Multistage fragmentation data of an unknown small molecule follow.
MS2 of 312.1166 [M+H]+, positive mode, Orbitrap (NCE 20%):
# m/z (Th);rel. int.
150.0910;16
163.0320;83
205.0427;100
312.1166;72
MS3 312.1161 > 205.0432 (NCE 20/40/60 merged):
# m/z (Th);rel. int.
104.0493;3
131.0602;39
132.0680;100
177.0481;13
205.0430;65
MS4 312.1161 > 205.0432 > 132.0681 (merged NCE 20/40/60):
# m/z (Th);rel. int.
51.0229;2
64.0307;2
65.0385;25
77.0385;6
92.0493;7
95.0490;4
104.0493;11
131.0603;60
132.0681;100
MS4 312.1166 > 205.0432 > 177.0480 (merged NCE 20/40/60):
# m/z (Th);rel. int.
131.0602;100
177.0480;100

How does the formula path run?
C17H18N3OS+ -(C7H9N)-> C10H9N2OS+ -(C2HOS)-> C8H8N2+
C17H18N3OS+ -(C7H9N)-> C10H9N2OS+ -(CO)-> C9H9N2S+
Neutral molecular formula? C17H17N3OS. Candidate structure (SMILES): C(=O)(CSCc1nc2ccccc2[nH]1)Nc1ccc(C)cc1.
